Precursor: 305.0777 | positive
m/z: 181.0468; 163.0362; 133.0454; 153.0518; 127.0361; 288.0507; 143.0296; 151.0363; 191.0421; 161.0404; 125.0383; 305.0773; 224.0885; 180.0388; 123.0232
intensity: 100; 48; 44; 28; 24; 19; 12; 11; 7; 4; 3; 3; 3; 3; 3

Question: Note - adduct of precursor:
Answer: [M+H]+
Question: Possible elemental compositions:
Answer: C15H8N6O2 (-1.5 ppm), C12H14F2N2O3S (+3.6 ppm), C10H22FO3PS2 (-9.1 ppm); 67 CHNOPSFCl formulas within 10 ppm
Question: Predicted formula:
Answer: C12H14F2N2O3S
Question: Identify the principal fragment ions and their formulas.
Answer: 181.0468 C10H7F2O+; 163.0362 C10H5F2+; 153.0518 C9H7F2+
Question: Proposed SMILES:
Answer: NS(=O)(=O)CCNC(=O)C1CC1c1cccc(F)c1F
Question: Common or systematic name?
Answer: 2-(2,3-difluorophenyl)-N-(2-sulfamoylethyl)cyclopropane-1-carboxamide
Question: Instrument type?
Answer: Bruker timsTOF Pro 2
Question: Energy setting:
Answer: stepped 20/40/60 eV
Question: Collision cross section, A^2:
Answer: 166.0
